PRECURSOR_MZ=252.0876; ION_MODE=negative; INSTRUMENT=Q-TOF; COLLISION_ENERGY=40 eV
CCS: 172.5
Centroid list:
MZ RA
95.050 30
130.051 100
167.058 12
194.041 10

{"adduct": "[M-H]-", "precursor_ion": "C12H14NO5-", "formula": "C12H15NO5", "rdbe": "6", "smiles": "Cc1cc(C(=O)N2CCOC(C(=O)O)C2)c(C)o1"}
